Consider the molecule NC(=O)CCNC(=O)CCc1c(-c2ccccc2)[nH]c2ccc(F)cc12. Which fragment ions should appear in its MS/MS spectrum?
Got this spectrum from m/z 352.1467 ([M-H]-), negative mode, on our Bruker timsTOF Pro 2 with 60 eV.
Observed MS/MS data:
(87.0572,83) (C3H7N2O-), (122.0620,14), (124.0774,100), (129.0657,75) (C5H9N2O2-), (210.0692,8), (210.0755,59)
Ion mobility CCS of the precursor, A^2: 186.4
